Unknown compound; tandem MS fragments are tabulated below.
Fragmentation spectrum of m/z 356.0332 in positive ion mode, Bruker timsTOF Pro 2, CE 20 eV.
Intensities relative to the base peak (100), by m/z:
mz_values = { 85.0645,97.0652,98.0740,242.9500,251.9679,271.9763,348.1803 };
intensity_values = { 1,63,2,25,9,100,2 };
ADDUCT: [M+H-H2O]+
FORMULA: C13H15ClF3NO4S
SMILES: CC1OCCC1(O)CNS(=O)(=O)c1ccc(Cl)cc1C(F)(F)F
